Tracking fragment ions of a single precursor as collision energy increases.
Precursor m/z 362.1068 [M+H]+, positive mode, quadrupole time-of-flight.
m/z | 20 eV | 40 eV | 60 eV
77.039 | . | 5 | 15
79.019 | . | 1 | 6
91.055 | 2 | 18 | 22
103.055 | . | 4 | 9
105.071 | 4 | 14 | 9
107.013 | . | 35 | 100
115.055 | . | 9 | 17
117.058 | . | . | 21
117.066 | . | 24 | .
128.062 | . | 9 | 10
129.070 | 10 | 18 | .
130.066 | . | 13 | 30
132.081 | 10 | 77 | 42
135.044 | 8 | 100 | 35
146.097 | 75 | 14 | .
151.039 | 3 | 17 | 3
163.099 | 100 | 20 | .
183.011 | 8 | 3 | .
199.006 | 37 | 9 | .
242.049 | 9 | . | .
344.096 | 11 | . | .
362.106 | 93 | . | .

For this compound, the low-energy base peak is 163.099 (C10H13NO+) and the high-energy base peak is 107.013 (C6H3O2+).
FORMULA: C18H19NO5S
SMILES: O=S(=O)(c1ccc2c(c1)OCCO2)N1CCOC(c2ccccc2)C1
